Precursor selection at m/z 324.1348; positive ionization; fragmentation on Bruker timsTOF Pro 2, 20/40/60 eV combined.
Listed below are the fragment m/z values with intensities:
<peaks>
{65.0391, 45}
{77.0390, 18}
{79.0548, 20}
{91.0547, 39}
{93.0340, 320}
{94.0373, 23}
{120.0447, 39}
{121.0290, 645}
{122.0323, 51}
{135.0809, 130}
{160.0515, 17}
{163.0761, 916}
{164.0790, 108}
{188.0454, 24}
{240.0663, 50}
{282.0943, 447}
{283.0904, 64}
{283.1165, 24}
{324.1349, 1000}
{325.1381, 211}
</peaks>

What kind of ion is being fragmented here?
[M+H]+
What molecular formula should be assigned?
C18H17N3O3
Structure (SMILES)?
CCCOc1cccc(C(=O)Nc2ccc(-c3nnco3)cc2)c1
